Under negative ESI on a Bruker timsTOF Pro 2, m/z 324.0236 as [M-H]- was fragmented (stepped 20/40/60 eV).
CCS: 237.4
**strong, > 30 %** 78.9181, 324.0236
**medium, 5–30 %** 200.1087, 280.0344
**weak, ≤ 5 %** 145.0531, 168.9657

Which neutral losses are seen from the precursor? CO2 (carbon dioxide) to 280.0344. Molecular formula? C14H16BrNO3. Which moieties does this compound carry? carboxylic acid; amide; benzene ring; aryl bromide. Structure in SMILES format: c1cc(Br)cc(C(=O)NC(CC2CC2)C(=O)O)c1C.
